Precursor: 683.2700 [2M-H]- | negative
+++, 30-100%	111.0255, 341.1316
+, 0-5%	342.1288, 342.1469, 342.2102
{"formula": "C19H19FN2O3", "precursor_ion": "C38H37F2N4O6-", "fragments": "111.0255 C6H4FO-", "groups": "amide, lactam, phenol, benzene ring, aryl fluoride", "name": "2-fluoro-4-hydroxy-N-[(1-methyl-5-oxo-2-phenylpyrrolidin-3-yl)methyl]benzamide", "smiles": "CN1C(=O)CC(CNC(=O)c2ccc(O)cc2F)C1c1ccccc1", "instrument": "Bruker timsTOF Pro 2", "collision_energy": "60 eV", "ccs": "261.5"}
